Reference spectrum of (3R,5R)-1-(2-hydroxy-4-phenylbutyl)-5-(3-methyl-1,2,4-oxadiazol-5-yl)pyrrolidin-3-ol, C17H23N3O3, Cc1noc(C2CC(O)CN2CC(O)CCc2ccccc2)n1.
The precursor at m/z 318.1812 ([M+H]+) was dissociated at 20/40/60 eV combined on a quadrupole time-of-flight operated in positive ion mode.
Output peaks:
Peak m/z | Int. | Annotation
----- | ----- | -----
68.050 | 7 | C4H6N+
80.050 | 3 | C5H6N+
86.060 | 8 | C4H8NO+
91.054 | 25 | C7H7+
105.070 | 2 | C8H9+
131.086 | 12 | C10H11+
198.129 | 3 | C14H16N+
216.138 | 3 | C14H18NO+
234.150 | 100 | C14H20NO2+
318.180 | 3 | C17H24N3O3+
CCS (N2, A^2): 175.2
